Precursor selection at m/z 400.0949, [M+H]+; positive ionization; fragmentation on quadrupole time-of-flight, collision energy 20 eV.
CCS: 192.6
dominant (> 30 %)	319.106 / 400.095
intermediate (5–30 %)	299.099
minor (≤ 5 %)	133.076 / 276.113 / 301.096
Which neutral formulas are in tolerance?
C12H22N3O8PS (+2.8 ppm), C11H24ClF2N3O4S2 (+2.9 ppm), C17H16F3N3O3S (+2.9 ppm), C16H19Cl2F4N3 (-4.0 ppm), C14H12F3N7O4 (-6.7 ppm); 188 CHNOPSFCl formulas within 10 ppm
Which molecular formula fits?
C17H16F3N3O3S
Formula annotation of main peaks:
319.106 C17H14F3N2O+, 299.099 C17H13F2N2O+, 133.076 C8H9N2+
Identify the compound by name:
N-(1-sulfamoyl-2,3-dihydro-1H-indol-6-yl)-2-[3-(trifluoromethyl)phenyl]acetamide
Proposed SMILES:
FC(F)(F)c1cccc(CC(=O)Nc2ccc3c(c2)N(S(N)(=O)=O)CC3)c1
